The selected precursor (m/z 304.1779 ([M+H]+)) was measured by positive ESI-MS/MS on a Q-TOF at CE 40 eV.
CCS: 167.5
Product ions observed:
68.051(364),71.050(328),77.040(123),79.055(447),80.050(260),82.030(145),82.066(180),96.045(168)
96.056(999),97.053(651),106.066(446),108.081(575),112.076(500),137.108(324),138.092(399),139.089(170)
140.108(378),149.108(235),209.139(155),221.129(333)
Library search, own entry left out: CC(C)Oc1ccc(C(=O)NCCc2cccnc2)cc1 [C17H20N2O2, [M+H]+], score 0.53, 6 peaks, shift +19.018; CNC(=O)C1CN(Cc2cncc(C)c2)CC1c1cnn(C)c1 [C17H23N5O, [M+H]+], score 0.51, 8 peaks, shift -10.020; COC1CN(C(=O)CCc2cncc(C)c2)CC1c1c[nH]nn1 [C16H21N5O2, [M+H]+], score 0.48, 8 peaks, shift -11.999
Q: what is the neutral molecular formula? C15H21N5O2
Substructure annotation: methoxy; tertiary amine; pyridine; pyrrolidine
Q: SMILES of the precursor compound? COC1CC(COc2cccnc2)N(Cc2cnnn2C)C1
